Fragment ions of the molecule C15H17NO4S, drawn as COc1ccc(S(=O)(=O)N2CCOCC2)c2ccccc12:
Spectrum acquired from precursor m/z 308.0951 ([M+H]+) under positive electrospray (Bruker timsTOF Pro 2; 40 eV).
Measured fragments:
114.0465 79 C9H6+
127.0551 293 C10H7+
129.0704 35 C10H9+
130.0414 25
142.0416 228 C10H6O+
145.0651 257 C10H9O+
157.0654 999 C11H9O+
173.0600 825
